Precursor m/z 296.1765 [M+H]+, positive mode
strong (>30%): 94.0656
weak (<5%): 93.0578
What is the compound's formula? C18H21N3O. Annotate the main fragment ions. 94.0656 C6H8N+; 93.0578 C6H7N+. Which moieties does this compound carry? tertiary amine; benzene ring; piperidine. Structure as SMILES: Cn1cccc1CN1CCCC(c2nc3ccccc3o2)C1. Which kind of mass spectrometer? Bruker timsTOF Pro 2. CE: 20/40/60 eV combined. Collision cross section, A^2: 168.9.
